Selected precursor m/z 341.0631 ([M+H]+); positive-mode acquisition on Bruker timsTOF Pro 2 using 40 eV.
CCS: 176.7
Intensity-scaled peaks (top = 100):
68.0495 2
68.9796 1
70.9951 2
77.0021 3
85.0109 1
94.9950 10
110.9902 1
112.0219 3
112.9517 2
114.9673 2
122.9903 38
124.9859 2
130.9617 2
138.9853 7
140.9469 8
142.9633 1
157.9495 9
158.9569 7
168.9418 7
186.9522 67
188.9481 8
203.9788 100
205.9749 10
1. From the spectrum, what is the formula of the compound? C14H16N2O4S2
2. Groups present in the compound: amide, sulfonamide, benzene ring, thiophene
3. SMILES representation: CCOc1ccccc1NC(=O)c1sc(S(N)(=O)=O)cc1C
